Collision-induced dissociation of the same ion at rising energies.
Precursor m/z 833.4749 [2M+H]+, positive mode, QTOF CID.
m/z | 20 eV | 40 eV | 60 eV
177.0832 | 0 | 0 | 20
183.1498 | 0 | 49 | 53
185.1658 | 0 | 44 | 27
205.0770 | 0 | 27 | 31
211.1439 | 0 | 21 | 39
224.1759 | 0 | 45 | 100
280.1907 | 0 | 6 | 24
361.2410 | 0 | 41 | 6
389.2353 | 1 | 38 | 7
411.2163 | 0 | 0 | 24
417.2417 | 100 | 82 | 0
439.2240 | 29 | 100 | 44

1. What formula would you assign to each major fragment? 211.1439 C11H19N2O2+; 185.1658 C10H21N2O+; 183.1498 C10H19N2O+
2. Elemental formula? C21H29FN6O2
3. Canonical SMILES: Cc1nnnn1C(Cc1ccc(F)cc1)C(=O)N1CCC(C(=O)N(C)C(C)C)CC1
